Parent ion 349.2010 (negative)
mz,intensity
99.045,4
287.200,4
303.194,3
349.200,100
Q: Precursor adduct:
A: [M-H]-
Q: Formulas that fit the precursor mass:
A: C14H31N4O4P (0.0 ppm), C20H30O5 (-3.0 ppm), C16H26N6O3 (+4.7 ppm); 12 CHNOPSFCl formulas within 5 ppm
Q: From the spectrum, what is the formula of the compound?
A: C20H30O5
Q: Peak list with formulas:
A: 303.194 C19H27O3-; 287.200 C19H27O2-; 99.045 C5H7O2-
Q: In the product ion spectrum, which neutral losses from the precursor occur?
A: CH2O2 (formic acid (or H2O + CO)) to 303.194
Q: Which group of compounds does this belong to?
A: Prenol lipids / Diterpenoids
Q: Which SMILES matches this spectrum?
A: C=C1CCC2C(C)(C(=O)O)CC(O)CC2(C)C1CCC(C)=CC(=O)O
Q: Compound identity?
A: Hypoxyterpoid A
Q: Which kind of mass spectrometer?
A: Orbitrap ID-X
Q: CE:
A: merged NCE 20/45/60
